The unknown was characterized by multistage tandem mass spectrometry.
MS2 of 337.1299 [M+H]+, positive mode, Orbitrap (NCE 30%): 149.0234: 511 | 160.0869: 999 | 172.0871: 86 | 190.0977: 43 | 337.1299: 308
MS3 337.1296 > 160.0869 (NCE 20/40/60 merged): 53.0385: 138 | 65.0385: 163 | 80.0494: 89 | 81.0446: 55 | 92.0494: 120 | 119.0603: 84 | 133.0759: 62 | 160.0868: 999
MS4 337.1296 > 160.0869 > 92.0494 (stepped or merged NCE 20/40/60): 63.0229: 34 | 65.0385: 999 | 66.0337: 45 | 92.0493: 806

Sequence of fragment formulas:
C18H17N4O3+ -(C9H7NO3)-> C9H10N3+ -(C3H4N2)-> C6H6N+
formula	C18H16N4O3
smiles	Cc1cc2ncc3c(n2n1)CCN(C(=O)c1ccc2c(c1)OCO2)C3
